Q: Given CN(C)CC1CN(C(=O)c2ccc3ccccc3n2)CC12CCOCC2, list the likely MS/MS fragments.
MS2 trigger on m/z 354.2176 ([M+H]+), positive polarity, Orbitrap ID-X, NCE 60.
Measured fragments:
225.160 13 C12H21N2O2+
185.071 3 C11H9N2O+
174.055 9
158.060 6 C10H8NO+
146.060 96 C9H8NO+
128.049 15 C9H6N+
91.054 3 C7H7+
58.065 100 C3H8N+
